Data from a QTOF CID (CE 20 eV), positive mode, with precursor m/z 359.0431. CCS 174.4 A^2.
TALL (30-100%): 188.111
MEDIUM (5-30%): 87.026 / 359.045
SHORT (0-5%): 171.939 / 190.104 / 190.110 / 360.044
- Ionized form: [M+H]+
- Determine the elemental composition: C14H19BrN2O2S
- Common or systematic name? 4-bromo-N-[(oxolan-2-yl)methyl]-N-(thiolan-3-yl)-1H-pyrrole-2-carboxamide
- Deduced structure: c1c(Br)c[nH]c1C(=O)N(CC1CCCO1)C1CCSC1
